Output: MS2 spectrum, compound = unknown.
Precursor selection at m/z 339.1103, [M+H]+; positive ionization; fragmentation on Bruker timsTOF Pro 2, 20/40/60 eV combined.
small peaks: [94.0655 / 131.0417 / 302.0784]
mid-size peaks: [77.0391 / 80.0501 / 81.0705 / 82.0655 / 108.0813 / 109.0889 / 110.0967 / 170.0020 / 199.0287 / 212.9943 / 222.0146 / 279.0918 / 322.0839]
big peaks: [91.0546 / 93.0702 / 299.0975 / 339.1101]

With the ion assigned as [M+H]+, the free molecule has mass 339.1103 - 1.0073 = 338.1030.
10 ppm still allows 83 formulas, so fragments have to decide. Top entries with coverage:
C13H21F2N2O2PS +0.2 ppm, 87%
C14H21ClF2N2OS -0.3 ppm, 84%
C14H15FN4O5 +1.1 ppm, 66%
C12H17F3N4O2S +1.8 ppm, 98%
Of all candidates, C12H17F3N4O2S explains the product ions best (+1.8 ppm, RDBE 5).
Annotated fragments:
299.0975 C12H16FN4O2S+, loss of F2H2
222.0146 C6H6F2N3O2S+, loss of C6H12FN
93.0702 C7H9+, loss of C5H9F3N4O2S
91.0546 C7H7+, loss of C5H11F3N4O2S
77.0391 C6H5+, loss of C6H13F3N4O2S
Confirmed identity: N-{3-aminospiro[3.3]heptan-1-yl}-1-methyl-4-(trifluoromethyl)-1H-pyrazole-5-sulfonamide, C12H17F3N4O2S, Cn1ncc(C(F)(F)F)c1S(=O)(=O)NC1CC(N)C12CCC2
